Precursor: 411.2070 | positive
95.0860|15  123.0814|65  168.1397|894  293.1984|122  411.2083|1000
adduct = [M+H]+
formula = C19H30N4O4S
rdbe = 7
smiles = Cc1cc(NC(=O)CN2CCCC3(CCOCC3)C2)n(C2CCS(=O)(=O)C2)n1
instrument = Bruker timsTOF Pro 2
collision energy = stepped 20/40/60 eV
ccs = 200.8
